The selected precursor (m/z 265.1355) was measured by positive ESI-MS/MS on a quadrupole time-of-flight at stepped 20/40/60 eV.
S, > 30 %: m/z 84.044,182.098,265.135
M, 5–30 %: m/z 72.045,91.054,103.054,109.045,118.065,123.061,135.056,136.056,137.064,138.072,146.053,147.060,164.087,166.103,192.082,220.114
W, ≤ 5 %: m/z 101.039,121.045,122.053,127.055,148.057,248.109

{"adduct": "[M+H]+", "formula": "C14H17FN2O2", "smiles": "NC1(C(=O)N2CCOC(c3ccccc3F)C2)CC1"}
